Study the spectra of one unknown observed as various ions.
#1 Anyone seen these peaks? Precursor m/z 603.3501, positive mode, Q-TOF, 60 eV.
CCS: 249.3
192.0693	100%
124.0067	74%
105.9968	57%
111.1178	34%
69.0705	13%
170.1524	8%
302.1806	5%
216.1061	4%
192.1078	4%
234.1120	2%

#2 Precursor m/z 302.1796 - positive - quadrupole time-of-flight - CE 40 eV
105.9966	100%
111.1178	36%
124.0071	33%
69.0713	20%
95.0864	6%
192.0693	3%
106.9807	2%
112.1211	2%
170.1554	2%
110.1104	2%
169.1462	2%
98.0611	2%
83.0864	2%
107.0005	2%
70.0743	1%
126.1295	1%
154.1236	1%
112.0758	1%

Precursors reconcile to 301.1714 from 603.3501 as [2M+H]+, 301.1723 from 302.1796 as [M+H]+.
Q: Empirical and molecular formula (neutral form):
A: C15H27NO3S
Q: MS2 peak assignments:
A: from the [2M+H]+ precursor, 192.0693 C7H14NO3S+; 124.0067 C2H6NO3S+; 111.1178 C8H15+; 105.9968 C2H4NO2S+; 69.0705 C5H9+
Q: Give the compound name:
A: 2-(cyclopentanesulfonyl)-N-(2,4-dimethylcyclohexyl)acetamide
Q: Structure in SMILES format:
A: CC1CCC(NC(=O)CS(=O)(=O)C2CCCC2)C(C)C1
